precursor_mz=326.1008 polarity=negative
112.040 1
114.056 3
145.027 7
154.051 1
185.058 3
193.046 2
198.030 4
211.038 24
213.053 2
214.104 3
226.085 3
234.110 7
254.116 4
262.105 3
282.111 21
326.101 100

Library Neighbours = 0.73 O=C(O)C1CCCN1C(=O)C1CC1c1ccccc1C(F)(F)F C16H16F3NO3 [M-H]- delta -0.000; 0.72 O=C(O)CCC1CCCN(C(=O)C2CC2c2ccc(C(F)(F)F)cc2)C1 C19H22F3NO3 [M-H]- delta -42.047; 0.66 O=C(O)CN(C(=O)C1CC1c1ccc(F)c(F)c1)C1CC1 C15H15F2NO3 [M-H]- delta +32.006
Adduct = [M-H]-
Neutral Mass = 327.1082
Formula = C16H16F3NO3
Neutral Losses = CO2 (carbon dioxide) to 282.111
Smiles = FC(F)(F)c1ccc(C2CC2C(=O)N2CCCC2C(=O)O)cc1
Name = (2R)-1-{2-[4-(trifluoromethyl)phenyl]cyclopropanecarbonyl}pyrrolidine-2-carboxylic acid
Instrument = Bruker timsTOF Pro 2
Collision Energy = stepped 20/40/60 eV
Ccs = 180.8
